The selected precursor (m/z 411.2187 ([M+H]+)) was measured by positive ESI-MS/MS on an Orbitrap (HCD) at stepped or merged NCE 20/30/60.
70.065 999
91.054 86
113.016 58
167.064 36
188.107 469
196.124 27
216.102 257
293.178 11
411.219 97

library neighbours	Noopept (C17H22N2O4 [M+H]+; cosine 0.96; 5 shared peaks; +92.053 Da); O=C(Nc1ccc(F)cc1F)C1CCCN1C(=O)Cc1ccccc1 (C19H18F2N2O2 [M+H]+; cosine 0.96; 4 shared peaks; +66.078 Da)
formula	C23H27FN4O2
fragments	216.102 C13H14NO2+, 188.107 C12H14NO+, 91.054 C7H7+, 70.065 C4H8N+
smiles	O=C(C1CCCN1C(=O)Cc1ccccc1)N1CCCN(c2ncccc2F)CC1
